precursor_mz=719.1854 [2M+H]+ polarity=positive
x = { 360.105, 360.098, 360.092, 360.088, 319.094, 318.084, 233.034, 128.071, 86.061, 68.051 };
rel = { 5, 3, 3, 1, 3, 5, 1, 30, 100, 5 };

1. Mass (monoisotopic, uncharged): 359.0893
2. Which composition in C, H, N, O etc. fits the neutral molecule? C15H13F4N3O3
3. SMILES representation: FC(F)(F)c1ccc(F)cc1-c1noc(C2CC(O)CN2C(C)=O)n1
4. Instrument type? Bruker timsTOF Pro 2
5. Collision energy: 60 eV
6. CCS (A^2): 246.6
